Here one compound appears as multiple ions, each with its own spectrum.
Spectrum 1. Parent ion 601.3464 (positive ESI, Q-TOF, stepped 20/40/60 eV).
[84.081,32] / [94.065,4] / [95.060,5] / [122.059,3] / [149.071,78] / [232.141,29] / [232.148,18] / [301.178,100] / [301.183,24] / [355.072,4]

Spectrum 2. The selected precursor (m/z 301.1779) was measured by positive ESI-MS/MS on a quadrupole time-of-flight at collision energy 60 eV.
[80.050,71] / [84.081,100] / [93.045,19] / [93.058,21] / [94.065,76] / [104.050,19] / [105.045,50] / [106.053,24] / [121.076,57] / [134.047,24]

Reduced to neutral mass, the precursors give 300.1696 from 601.3464 as [2M+H]+; 300.1706 from 301.1779 as [M+H]+.
{"formula": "C15H20N6O", "fragments": "from the [M+H]+ precursor, 121.076 C7H9N2+, 105.045 C6H5N2+, 94.065 C6H8N+, 84.081 C5H10N+, 80.050 C5H6N+", "smiles": "Cn1cc(C2CC2C(=O)N2CCCC(n3ccnn3)C2)cn1"}
